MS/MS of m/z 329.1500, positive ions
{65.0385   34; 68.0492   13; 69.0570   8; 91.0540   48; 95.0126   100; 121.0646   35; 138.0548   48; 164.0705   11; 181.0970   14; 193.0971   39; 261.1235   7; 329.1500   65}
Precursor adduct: [M+H]+. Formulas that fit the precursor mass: C11H20N8O2S (-0.8 ppm), C18H20N2O4 (+1.3 ppm), C16H22F2N2OS (+1.9 ppm), C13H21ClN6O2 (+3.9 ppm), C12H21N6O3P (+4.4 ppm); 23 CHNOPSFCl formulas within 5 ppm. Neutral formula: C18H20N2O4. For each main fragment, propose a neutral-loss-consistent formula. 193.0971 C10H13N2O2+, 181.0970 C9H13N2O2+, 138.0548 C7H8NO2+, 121.0646 C8H9O+, 95.0126 C5H3O2+, 91.0540 C7H7+, 68.0492 C4H6N+, 65.0385 C5H5+. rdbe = 10. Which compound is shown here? 1-[4-(furan-2-carbonyl)piperazin-1-yl]-2-(2-methylphenoxy)ethanone. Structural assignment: Cc1ccccc1OCC(=O)N1CCN(C(=O)c2ccco2)CC1. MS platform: Orbitrap ID-X, MSn scans merged into one pseudo-MS2. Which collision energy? merged NCE 20/30/40/60.
